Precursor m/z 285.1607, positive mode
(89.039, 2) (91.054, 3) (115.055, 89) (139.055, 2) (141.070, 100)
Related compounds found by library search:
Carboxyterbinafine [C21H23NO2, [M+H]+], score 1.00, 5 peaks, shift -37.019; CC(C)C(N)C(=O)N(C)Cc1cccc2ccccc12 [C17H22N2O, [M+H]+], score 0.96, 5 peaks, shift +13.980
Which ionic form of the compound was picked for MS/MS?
[M+H]+
Formulas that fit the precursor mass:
C17H20N2O2 (+3.3 ppm), C9H25ClN6S (-5.5 ppm), C12H26FO4P (-6.5 ppm), C12H18F2N6 (-9.4 ppm); 22 CHNOPSFCl formulas within 10 ppm
What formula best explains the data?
C17H20N2O2
Ion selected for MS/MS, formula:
C17H21N2O2+
Are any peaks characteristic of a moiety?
91.054 = benzyl/tropylium
Detected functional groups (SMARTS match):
amide; methoxy; tertiary amine; benzene ring; pyrrolidine
Resolved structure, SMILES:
COC1CC(C(N)=O)N(Cc2cccc3ccccc23)C1
Name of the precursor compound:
(2S,4S)-4-methoxy-1-[(naphthalen-1-yl)methyl]pyrrolidine-2-carboxamide
MS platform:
Bruker timsTOF Pro 2
Energy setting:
60 eV
CCS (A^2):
164.2
